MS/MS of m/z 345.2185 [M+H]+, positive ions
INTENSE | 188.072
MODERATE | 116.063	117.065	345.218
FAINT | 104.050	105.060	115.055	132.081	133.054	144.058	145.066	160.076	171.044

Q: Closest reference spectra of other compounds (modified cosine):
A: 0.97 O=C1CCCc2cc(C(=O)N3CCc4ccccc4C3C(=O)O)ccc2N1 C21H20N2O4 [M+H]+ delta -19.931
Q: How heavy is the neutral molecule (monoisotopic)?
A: 344.2100
Q: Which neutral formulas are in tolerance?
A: C17H29FN2O4 (+0.3 ppm), C20H28N2O3 (+3.6 ppm), C17H30ClFN4 (-8.9 ppm); 26 CHNOPSFCl formulas within 10 ppm
Q: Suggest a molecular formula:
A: C20H28N2O3
Q: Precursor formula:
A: C20H29N2O3+
Q: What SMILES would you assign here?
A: CC(C)(C)C1CCN(C(=O)c2ccc3c(c2)CCCC(=O)N3)CCO1
Q: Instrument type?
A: Bruker timsTOF Pro 2
Q: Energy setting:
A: stepped 20/40/60 eV
